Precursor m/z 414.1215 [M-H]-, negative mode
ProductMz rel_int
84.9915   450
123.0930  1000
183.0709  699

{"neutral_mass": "415.1290", "formula": "C17H20F3N5O2S", "fragments": "183.0709 C7H11N4S-, 84.9915 CF3O-", "smiles": "O=C(CSc1nnnn1C1CCCCC1)NCc1ccccc1OC(F)(F)F", "name": "2-[(1-cyclohexyl-1H-1,2,3,4-tetrazol-5-yl)sulfanyl]-N-{[2-(trifluoromethoxy)phenyl]methyl}acetamide", "instrument": "Bruker timsTOF Pro 2", "collision_energy": "40 eV", "ccs": "189.0"}
